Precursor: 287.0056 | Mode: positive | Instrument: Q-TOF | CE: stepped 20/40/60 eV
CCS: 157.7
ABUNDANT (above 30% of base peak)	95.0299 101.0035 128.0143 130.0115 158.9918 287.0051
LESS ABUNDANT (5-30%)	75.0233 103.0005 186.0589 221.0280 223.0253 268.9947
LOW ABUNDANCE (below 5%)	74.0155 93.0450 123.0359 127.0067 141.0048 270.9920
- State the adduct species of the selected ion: [M+H]+
- PRECURSOR_FORMULA: C11H9ClFN2O2S+
- Main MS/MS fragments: 268.9947 C11H7ClFN2OS+, 158.9918 C6H4FO2S+, 95.0299 C6H4F+, 75.0233 C6H3+, 74.0155 C6H2+
- Determine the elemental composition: C11H8ClFN2O2S
- Report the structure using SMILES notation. O=S(=O)(Nc1ccc(Cl)cn1)c1ccc(F)cc1
- What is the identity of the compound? N-(5-chloropyridin-2-yl)-4-fluorobenzene-1-sulfonamide
